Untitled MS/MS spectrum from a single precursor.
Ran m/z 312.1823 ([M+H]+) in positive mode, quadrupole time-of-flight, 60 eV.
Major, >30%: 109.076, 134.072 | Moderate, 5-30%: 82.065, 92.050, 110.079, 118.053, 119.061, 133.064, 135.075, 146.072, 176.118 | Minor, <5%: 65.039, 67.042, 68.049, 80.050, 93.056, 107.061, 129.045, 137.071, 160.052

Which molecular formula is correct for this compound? C17H21N5O. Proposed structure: CCCn1c(NC(=O)Cn2nc(C)cc2C)nc2ccccc21.
